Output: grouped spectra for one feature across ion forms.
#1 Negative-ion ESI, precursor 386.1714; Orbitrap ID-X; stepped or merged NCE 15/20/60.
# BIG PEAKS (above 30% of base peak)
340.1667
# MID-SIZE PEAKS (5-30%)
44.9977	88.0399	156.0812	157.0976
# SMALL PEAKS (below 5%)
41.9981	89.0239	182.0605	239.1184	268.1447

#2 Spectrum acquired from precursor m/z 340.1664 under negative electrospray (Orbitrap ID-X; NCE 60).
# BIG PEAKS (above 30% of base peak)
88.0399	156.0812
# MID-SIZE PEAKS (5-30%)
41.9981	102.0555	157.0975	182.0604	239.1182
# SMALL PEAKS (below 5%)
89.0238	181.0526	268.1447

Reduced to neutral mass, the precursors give 341.1732 from 386.1714 as [M+HCOO]-, 341.1737 from 340.1664 as [M-H]-.
Deduce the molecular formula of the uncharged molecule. C19H23N3O3. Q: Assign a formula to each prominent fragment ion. from the [M+HCOO]- precursor, 340.1667 C19H22N3O3-; 157.0976 C7H13N2O2-; 156.0812 C11H10N-; 88.0399 C3H6NO2-; 41.9981 CNO-. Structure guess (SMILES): COCC(=O)N1CCN(C(=O)c2c[nH]cc2Cc2ccccc2)CC1.
